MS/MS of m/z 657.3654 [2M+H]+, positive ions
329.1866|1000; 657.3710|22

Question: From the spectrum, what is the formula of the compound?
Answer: C19H24N2O3
Question: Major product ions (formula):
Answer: 329.1866 C19H25N2O3+
Question: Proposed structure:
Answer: CC(=O)Nc1ccc(O)c(C(=O)N2CC3CC4CC(C3)CC2C4)c1
Question: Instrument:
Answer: Bruker timsTOF Pro 2
Question: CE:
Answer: 20/40/60 eV combined
Question: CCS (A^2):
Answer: 256.5
